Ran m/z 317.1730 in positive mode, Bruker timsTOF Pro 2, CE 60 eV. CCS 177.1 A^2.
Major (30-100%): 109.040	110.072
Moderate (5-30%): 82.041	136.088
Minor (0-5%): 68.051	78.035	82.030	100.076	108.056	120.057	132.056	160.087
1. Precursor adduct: [M+H]+
2. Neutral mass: 316.1648
3. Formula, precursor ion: C15H21N6O2+
4. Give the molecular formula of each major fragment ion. 136.088 C7H10N3+; 110.072 C5H8N3+; 109.040 C5H5N2O+
5. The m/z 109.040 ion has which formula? C5H5N2O+
6. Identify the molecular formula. C15H20N6O2
7. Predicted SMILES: COC1CC(c2nc(C3CC3)n[nH]2)N(C(=O)c2cn[nH]c2C)C1
